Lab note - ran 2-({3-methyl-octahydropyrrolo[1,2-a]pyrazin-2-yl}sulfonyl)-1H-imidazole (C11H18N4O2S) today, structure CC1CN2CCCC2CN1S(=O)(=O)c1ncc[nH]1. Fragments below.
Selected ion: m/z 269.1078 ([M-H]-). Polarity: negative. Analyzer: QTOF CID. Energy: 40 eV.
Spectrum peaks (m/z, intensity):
Abundant: m/z 82.0173; 129.9842; 269.1076
Less abundant: m/z 66.0223; 65.0145
Collision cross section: 158.5
